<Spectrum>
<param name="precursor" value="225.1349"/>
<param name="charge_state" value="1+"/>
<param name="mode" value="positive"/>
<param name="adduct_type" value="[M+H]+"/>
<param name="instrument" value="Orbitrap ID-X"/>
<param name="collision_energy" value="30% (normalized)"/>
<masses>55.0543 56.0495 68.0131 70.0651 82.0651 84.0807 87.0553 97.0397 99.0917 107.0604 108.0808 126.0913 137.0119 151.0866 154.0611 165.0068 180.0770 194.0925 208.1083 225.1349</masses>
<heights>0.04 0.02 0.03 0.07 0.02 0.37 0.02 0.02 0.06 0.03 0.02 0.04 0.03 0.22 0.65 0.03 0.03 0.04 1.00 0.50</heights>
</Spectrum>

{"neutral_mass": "224.1273", "precursor_ion": "C10H17N4O2+", "fragments": "208.1083 C10H14N3O2+, 194.0925 C9H12N3O2+, 154.0611 C6H8N3O2+, 99.0917 C5H11N2+, 84.0807 C5H10N+, 70.0651 C4H8N+, 55.0543 C4H7+", "neutral_losses": "H3N (ammonia) to 208.1083", "diagnostic_ions": "84.0807 = tetrahydropyridinium (piperidine type)", "formula": "C10H16N4O2", "rdbe": "5", "groups": "primary amine; aniline nitrogen; piperidine; pyrimidine", "smiles": "Cn1c(=O)cc(N2CCC(N)CC2)[nH]c1=O"}
